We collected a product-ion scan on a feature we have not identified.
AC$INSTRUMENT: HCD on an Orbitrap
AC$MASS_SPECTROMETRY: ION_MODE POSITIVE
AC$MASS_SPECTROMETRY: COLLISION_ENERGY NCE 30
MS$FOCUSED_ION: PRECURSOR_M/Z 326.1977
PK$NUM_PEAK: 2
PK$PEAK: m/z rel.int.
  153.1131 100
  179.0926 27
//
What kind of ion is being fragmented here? [M+H]+
Which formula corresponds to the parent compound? C18H23N5O
Putative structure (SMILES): Cc1cc(NC(=O)NC2Cc3ccccc3C2C)c(N(C)C)nn1
